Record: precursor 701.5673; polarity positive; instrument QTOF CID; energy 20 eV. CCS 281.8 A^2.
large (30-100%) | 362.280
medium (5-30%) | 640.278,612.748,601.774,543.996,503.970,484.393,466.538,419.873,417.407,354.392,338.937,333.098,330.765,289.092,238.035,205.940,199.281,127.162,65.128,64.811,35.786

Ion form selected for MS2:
[2M+Na]+
Deduce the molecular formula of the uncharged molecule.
C19H37N3O2
